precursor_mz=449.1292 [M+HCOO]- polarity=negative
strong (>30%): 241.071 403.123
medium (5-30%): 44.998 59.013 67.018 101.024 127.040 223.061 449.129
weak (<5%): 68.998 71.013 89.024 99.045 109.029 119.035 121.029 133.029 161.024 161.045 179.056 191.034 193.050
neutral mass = 404.1319
formula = C17H24O11
smiles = OC1C(OC2OC=C(C(=O)OC)C3C=CC(O)(CO)C23)OC(CO)C(O)C1O
name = Gardenoside
instrument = Orbitrap ID-X
collision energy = NCE 15/20/60 merged
